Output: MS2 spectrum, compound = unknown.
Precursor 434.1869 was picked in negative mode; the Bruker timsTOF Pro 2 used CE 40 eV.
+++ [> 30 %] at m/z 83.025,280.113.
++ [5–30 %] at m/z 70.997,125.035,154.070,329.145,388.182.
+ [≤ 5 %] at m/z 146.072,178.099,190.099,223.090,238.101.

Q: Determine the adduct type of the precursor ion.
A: [M+HCOO]-
Q: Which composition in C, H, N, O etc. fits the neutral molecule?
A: C19H27N5O2S
Q: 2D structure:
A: CC(=O)NC1CN(C(=O)c2sc(C(C)(C)C)nc2C)CC1c1ccnn1C
